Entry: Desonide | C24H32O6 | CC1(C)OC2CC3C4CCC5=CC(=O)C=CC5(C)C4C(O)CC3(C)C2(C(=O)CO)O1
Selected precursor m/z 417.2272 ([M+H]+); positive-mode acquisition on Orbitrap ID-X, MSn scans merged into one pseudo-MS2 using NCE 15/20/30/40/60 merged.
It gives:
major:
121.0645, 147.0802, 171.0803, 173.0959, 211.1116, 225.1271, 295.1689, 305.1532, 323.1637, 341.1741, 399.2158
moderate:
91.0540, 119.0853, 226.1349, 265.1582, 277.1584
